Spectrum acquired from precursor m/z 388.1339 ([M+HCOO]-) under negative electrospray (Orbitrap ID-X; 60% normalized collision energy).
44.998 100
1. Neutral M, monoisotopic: 343.1354
2. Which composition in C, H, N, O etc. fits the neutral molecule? C18H21N3O2S
3. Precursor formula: C19H22N3O4S-
4. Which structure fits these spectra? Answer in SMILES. CC1CN(C(=O)Cn2cc(SCC#N)c3ccccc32)CC(C)O1
